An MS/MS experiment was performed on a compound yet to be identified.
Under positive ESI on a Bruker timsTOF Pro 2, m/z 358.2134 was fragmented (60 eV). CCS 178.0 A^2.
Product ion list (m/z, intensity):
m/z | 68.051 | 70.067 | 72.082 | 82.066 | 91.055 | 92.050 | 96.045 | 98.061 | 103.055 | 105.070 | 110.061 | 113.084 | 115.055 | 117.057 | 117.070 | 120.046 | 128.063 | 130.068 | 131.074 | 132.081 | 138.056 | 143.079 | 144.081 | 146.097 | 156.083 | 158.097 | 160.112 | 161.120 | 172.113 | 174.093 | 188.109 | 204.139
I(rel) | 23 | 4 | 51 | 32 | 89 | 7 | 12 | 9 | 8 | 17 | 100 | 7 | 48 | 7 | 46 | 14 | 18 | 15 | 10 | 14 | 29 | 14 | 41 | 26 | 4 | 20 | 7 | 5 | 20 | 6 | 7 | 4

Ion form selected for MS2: [M+H]+. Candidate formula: C20H27N3O3. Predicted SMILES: c1ccccc1C1C(CNC(=O)Cc2c(C)noc2C)OCCN1CC.
